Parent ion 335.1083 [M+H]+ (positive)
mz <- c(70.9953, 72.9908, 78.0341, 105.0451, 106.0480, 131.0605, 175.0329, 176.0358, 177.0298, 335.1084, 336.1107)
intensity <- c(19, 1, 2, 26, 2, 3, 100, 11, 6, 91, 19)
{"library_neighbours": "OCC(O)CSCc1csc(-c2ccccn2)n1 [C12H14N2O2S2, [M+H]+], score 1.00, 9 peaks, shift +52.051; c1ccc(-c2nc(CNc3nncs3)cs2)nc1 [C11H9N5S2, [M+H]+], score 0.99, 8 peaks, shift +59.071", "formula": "C17H14N6S", "fragments": "175.0329 C9H7N2S+", "groups": "benzene ring, pyridine, thiazole", "smiles": "n1c(CNc2nncn2-c2ccccc2)csc1-c1ccccn1", "instrument": "Bruker timsTOF Pro 2", "collision_energy": "20/40/60 eV combined", "ccs": "179.0"}
